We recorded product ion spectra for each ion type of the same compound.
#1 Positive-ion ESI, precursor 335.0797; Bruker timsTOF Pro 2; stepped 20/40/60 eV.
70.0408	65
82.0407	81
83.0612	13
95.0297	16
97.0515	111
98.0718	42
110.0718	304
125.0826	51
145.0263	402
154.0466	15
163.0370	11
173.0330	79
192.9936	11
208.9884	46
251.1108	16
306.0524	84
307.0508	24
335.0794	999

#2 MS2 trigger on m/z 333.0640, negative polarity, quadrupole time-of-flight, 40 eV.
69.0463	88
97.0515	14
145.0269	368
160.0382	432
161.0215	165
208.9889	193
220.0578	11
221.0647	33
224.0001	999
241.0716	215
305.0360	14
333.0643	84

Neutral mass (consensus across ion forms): 334.0724 from 335.0797 as [M+H]+; 334.0713 from 333.0640 as [M-H]-
1. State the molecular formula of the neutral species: C12H13F3N4O2S
2. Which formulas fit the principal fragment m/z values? from the [M-H]- precursor, 224.0001 C7H5F3NO2S-; 208.9889 C7H4F3O2S-; 145.0269 C7H4F3-
3. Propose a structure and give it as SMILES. CCn1cnnc1CNS(=O)(=O)c1ccc(C(F)(F)F)cc1
